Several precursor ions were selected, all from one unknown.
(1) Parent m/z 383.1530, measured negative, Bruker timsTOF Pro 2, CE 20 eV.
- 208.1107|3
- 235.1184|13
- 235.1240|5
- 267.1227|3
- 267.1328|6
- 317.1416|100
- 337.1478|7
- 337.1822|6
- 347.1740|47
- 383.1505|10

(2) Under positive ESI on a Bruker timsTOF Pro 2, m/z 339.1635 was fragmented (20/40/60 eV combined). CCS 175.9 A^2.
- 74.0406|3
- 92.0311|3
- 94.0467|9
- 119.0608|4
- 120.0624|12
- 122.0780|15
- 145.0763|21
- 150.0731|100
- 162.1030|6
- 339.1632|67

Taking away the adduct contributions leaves 338.1548 from 383.1530 as [M+HCOO]-, 338.1562 from 339.1635 as [M+H]+.
Anyone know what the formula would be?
C16H20F2N4O2
Formula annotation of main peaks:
from the [M+H]+ precursor, 150.0731 C6H10F2NO+, 145.0763 C9H9N2+, 122.0780 C5H10F2N+, 120.0624 C5H8F2N+, 94.0467 C3H6F2N+
Give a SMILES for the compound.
Cc1cccn2cc(CNC(=O)C3COCCN3CC(F)F)nc12
